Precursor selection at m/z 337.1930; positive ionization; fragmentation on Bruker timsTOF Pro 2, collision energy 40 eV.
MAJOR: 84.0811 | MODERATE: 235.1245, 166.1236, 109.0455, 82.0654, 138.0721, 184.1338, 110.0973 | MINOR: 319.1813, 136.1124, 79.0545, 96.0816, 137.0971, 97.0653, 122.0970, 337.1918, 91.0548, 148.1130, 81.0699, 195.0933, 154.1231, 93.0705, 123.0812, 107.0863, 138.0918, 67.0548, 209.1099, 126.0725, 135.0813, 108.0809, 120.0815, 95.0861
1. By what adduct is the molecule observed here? [M+H]+
2. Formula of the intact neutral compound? C18H25FN2O3
3. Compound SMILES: O=C(CN1CCCC1C1COCCC1O)NCc1ccccc1F
